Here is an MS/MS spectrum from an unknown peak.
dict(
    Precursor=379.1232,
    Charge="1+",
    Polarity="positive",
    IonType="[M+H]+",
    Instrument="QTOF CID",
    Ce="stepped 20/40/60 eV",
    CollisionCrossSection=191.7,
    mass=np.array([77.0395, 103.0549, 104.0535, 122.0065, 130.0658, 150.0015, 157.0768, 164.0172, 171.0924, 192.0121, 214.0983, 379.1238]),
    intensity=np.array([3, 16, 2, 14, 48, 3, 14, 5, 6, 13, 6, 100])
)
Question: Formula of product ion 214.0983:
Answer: C12H12N3O+
Question: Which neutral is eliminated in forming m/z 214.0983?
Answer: C8H7NOS
Question: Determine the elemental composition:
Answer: C20H18N4O2S
Question: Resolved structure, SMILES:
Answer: Cc1oc(-c2cccs2)nc1C(=O)NCc1ccccc1-n1ccnc1C
Question: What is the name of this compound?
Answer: 5-methyl-N-{[2-(2-methyl-1H-imidazol-1-yl)phenyl]methyl}-2-(thiophen-2-yl)-1,3-oxazole-4-carboxamide
